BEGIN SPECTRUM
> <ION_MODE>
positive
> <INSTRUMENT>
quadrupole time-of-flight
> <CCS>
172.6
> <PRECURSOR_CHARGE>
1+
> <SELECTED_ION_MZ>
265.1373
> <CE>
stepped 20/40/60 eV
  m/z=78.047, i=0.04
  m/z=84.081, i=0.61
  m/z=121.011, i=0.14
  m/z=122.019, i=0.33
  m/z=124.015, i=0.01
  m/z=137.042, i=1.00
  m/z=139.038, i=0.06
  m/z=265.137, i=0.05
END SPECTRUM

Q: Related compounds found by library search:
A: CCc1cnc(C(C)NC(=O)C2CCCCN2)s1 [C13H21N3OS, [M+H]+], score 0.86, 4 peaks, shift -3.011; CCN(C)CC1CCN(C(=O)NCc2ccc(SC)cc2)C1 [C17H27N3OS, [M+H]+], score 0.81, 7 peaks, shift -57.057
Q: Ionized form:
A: [M+H]+
Q: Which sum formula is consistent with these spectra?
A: C14H20N2OS
Q: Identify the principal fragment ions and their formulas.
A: 137.042 C8H9S+; 122.019 C7H6S+; 84.081 C5H10N+
Q: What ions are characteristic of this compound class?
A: 84.081 = tetrahydropyridinium (piperidine type)
Q: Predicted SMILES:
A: CSc1ccc(CNC(=O)C2CCCCN2)cc1
